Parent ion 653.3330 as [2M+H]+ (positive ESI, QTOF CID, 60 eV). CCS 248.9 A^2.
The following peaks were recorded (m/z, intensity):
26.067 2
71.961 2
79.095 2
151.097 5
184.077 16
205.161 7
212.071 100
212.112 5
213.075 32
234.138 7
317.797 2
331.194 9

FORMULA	C19H22N2O3
SMILES	CCOC1CCN(C(=O)c2ccc(Oc3ccc(C)cn3)cc2)C1
